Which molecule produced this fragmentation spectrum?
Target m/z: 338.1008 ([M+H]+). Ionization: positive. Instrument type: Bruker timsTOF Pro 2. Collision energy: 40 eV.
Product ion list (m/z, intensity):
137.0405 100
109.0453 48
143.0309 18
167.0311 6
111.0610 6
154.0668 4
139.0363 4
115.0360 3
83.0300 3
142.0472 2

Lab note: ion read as [M+H]+, so M = 338.1008 - 1.0073 = 337.0935 Da.
Formula: C17H14F3NO3, +2.8 ppm, RDBE 10 (one of 81 candidates at 10 ppm).
Candidate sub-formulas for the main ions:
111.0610 C7H8F+, loss of C10H7F2NO3
109.0453 C7H6F+, loss of C10H9F2NO3; fluorobenzyl
Matched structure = 3-(2,4-difluorophenyl)-3-[(3-fluoro-2-methylphenyl)formamido]propanoic acid, C17H14F3NO3, Cc1c(F)cccc1C(=O)NC(CC(=O)O)c1ccc(F)cc1F
